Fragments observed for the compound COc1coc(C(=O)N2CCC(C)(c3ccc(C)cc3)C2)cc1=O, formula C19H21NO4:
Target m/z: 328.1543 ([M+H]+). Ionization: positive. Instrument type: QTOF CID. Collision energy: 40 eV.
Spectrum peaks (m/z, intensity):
+++ [>30%]: 153.019 [C7H5O4+]	127.040 [C6H7O3+]	174.128 [C12H16N+]	159.118 [C12H15+]	328.155 [C19H22NO4+]	131.086 [C10H11+]	105.071 [C8H9+]
++ [5-30%]: 144.091	95.013 [C5H3O2+]	123.009 [C6H3O3+]	82.005 [C4H2O2+]	117.071 [C9H9+]
